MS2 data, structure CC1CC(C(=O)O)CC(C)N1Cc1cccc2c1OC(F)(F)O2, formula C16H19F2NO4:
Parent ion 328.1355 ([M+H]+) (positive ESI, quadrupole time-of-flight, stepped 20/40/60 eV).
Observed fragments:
77.039 16
105.034 32 C7H5O+
110.097 3 C7H12N+
156.102 4 C8H14NO2+
171.026 100 C8H5F2O2+
328.137 90 C16H20F2NO4+
